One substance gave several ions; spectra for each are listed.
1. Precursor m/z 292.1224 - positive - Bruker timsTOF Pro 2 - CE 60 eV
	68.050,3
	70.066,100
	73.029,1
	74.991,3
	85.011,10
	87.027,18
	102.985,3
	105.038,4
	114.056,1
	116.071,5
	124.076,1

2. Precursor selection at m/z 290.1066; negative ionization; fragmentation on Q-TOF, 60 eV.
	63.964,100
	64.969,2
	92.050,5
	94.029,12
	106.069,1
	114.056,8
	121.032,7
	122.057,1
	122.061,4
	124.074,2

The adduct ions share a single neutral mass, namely 291.1151 from 292.1224 as [M+H]+; 291.1139 from 290.1066 as [M-H]-.
Formula: C12H21NO5S
Fragments: from the [M-H]- precursor, 121.032 C4H9O2S-; 114.056 C5H8NO2-; 94.029 C5H4NO-; 92.050 C6H6N-; 63.964 O2S-
Smiles: CC(C)CS(=O)(=O)CCC(=O)N1CCCC1C(=O)O
